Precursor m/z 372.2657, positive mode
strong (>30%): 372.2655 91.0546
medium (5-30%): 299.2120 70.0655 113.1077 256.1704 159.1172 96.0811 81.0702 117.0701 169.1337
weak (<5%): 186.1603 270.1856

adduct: [M+H]+
formula: C22H33N3O2
fragments: 299.2120 C19H27N2O+; 256.1704 C17H22NO+; 113.1077 C6H13N2+; 91.0546 C7H7+; 70.0655 C4H8N+
smiles: CN(C)C(=O)CN1CCC(NC(=O)C2CCC(c3ccccc3)CC2)CC1
instrument: Bruker timsTOF Pro 2
collision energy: 20/40/60 eV combined
ccs: 205.1
